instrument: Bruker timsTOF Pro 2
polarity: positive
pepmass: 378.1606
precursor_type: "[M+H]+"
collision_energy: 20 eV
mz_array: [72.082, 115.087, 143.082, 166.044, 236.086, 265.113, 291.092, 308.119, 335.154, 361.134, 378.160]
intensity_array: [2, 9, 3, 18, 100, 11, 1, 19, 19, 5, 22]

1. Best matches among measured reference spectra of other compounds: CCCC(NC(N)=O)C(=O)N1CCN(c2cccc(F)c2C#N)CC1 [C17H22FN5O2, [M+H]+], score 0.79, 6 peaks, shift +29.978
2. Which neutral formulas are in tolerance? C14H30ClFNO5P (-0.2 ppm), C17H23N5O3S (+3.1 ppm), C12H29FN3O5PS (-4.3 ppm), C12H24ClN9OS (+5.4 ppm); 94 CHNOPSFCl formulas within 10 ppm
3. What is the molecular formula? C17H23N5O3S
4. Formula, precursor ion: C17H24N5O3S+
5. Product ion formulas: 335.154 C16H23N4O2S+, 308.119 C13H18N5O2S+, 265.113 C12H17N4OS+, 236.086 C11H14N3OS+, 166.044 C7H8N3S+
6. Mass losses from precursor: CHNO (isocyanic acid) to 335.154
7. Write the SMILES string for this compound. CCCC(=O)Nc1nc2ccc(NC(=O)C(CCC)NC(N)=O)cc2s1
